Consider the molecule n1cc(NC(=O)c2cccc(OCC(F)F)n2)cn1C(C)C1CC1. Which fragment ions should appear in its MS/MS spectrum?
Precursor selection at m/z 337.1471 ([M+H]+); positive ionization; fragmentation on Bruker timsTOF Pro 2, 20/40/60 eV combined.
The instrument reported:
93.0218 [6] | 94.0295 [7] | 158.0422 [41] C7H6F2NO+ | 176.0537 [5] | 186.0372 [10] C8H6F2NO2+ | 251.0750 [24] C11H9F2N4O+ | 269.0857 [100] C11H11F2N4O2+ | 319.1378 [2] C16H17F2N4O+ | 337.1480 [27] C16H19F2N4O2+
Collision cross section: 180.8
